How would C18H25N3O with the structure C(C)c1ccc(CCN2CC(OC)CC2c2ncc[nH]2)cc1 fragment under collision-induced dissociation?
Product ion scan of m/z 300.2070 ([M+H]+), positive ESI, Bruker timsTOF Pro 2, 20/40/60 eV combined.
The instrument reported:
```
(79.0552,4%) = C6H7+
(91.0548,6%) = C7H7+
(103.0548,3%) = C8H7+
(105.0704,44%) = C8H9+
(133.1018,49%) = C10H13+
(200.1442,8%) = C14H18N+
(232.1707,100%) = C15H22NO+
(300.2076,5%) = C18H26N3O+
```
